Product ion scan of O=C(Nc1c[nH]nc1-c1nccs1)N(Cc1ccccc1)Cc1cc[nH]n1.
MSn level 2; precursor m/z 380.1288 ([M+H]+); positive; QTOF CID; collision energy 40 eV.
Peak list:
ProductMz: 195.0156, 193.0189, 188.1191, 171.0926, 167.0396, 137.0174, 108.0812, 96.0559, 91.0544, 81.0449
RA: 7, 100, 18, 8, 2, 8, 4, 6, 54, 6
ion: -, C7H5N4OS+, C11H14N3+, C11H11N2+, C6H7N4S+, -, C7H10N+, C4H6N3+, C7H7+, C4H5N2+
CCS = 186.7
